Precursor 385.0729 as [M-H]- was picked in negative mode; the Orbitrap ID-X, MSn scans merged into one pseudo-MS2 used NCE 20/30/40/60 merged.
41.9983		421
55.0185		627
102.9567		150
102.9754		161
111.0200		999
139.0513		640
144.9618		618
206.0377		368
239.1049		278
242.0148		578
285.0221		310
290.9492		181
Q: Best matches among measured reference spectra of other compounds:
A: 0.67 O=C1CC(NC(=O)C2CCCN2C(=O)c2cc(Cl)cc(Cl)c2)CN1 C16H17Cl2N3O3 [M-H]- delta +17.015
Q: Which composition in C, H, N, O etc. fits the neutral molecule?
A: C17H20Cl2N2O4
Q: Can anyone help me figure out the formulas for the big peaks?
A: 144.9618 C6H3Cl2-, 139.0513 C6H7N2O2-, 55.0185 C3H3O-
Q: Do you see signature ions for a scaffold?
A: 41.9983 = cyanate
Q: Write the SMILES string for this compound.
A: COC(=O)C(C)CNC(=O)C1CCCN1C(=O)c1cc(Cl)cc(Cl)c1
Q: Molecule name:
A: methyl 3-{[1-(3,5-dichlorobenzoyl)pyrrolidin-2-yl]formamido}-2-methylpropanoate
